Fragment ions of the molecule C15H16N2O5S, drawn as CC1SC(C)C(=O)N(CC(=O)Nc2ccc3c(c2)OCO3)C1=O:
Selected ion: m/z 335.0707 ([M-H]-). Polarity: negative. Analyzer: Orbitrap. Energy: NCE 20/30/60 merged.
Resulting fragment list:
- abundant (above 30% of base peak): 301.083 [C15H13N2O5-]
- less abundant (5-30%): 41.998 [CNO-],123.032 [C6H5NO2-],124.040 [C6H6NO2-],134.024 [C7H4NO2-],138.056 [C7H8NO2-],164.035 [C8H6NO3-],219.041 [C10H7N2O4-],279.044 [C12H11N2O4S-],335.071 [C15H15N2O5S-]
- low abundance (below 5%): 115.022 [C5H7OS-],136.040 [C7H6NO2-],191.046 [C9H7N2O3-]
